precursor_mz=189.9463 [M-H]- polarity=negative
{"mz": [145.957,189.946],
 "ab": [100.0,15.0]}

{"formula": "C6H3Cl2NO2", "precursor_ion": "C6H2Cl2NO2-", "neutral_losses": "CO2 (carbon dioxide) to 145.957", "class": "Organoheterocyclic compounds / Pyridines and derivatives", "np_class": "Shikimates and Phenylpropanoids / Phenolic acids (C6-C1) / Simple phenolic acids", "name": "2,6-Dichloroisonicotinic acid", "smiles": "O=C(O)c1cc(Cl)nc(Cl)c1", "reported_from": "Phaseolus vulgaris", "instrument": "Orbitrap ID-X", "collision_energy": "NCE 15/20/60 merged"}
